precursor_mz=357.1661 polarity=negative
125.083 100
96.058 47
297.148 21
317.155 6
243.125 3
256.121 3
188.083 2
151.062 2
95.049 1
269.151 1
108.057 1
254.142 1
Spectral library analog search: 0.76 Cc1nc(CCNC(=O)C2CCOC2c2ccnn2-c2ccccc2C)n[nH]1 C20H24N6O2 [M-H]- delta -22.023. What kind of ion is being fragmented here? [M-H]-. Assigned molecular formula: C15H21F3N6O. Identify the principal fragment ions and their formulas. 317.155 C15H18FN6O-, 297.148 C15H17N6O-, 256.121 C13H14N5O-, 125.083 C5H9N4-. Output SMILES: Cc1nc(CCNC(=O)C(C)c2c(C)nn(CC(F)(F)F)c2C)n[nH]1. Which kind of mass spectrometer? Bruker timsTOF Pro 2. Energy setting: 40 eV. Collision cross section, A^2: 177.2.
